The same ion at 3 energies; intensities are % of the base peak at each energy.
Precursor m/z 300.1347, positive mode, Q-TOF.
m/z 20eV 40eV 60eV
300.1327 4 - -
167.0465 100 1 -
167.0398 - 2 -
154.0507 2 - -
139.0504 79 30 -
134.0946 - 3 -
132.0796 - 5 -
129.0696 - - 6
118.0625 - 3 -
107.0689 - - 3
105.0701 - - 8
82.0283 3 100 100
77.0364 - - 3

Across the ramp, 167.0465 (C7H7N2O3+) is the base peak at the low end and 82.0283 (C4H4NO+) at the high end.
{"adduct": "[M+H]+", "fragments": "167.0465 C7H7N2O3+, 139.0504 C6H7N2O2+, 82.0283 C4H4NO+", "formula": "C16H17N3O3", "smiles": "CC1Cc2ccccc2N1C(=O)Cn1ccc(=O)n(C)c1=O"}
